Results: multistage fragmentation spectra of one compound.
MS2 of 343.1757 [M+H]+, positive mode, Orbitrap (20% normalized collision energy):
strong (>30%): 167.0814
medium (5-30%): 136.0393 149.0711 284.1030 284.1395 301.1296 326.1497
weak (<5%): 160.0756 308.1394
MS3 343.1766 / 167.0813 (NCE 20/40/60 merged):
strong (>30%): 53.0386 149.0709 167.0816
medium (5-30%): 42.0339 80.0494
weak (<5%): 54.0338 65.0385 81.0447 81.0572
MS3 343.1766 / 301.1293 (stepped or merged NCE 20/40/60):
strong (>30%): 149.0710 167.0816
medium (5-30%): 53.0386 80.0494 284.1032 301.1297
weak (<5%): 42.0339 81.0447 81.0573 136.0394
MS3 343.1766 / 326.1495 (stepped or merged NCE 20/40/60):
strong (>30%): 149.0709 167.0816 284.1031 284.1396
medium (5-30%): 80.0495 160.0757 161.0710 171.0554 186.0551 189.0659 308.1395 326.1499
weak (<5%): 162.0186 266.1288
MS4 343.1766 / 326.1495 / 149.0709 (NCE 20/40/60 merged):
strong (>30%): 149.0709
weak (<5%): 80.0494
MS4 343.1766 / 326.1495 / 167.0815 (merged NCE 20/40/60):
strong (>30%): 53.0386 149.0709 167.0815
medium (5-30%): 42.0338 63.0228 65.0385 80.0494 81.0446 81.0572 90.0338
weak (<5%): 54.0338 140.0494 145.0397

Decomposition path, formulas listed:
C18H23N4O3+, minus C3H6 gives C15H17N4O3+
C18H23N4O3+, minus H3N gives C18H20N3O3+, minus C10H11NO2 gives C8H9N2O+
What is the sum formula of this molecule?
C18H22N4O3
Proposed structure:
CC(C)Oc1ccc(NC(=O)c2cc(C3CC3)n(C)n2)cc1C(N)=O
